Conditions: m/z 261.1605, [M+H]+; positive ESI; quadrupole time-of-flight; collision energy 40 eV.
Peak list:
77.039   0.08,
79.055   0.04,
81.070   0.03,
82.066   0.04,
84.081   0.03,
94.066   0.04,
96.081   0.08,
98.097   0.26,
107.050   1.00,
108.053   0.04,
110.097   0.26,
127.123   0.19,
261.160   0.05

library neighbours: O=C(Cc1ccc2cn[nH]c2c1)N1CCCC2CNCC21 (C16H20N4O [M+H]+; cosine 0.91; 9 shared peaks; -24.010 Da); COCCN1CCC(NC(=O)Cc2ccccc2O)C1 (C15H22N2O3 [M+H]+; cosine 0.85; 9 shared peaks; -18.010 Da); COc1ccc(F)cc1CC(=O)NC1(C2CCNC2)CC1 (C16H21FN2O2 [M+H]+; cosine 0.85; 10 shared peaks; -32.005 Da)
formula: C15H20N2O2
fragments: 110.097 C7H12N+, 107.050 C7H7O+, 98.097 C6H12N+
diagnostic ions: 77.039 = phenyl
groups: amide, phenol, secondary amine, benzene ring, pyrrolidine
smiles: C1CN(C(=O)Cc2cccc(O)c2)CC12CCNC2
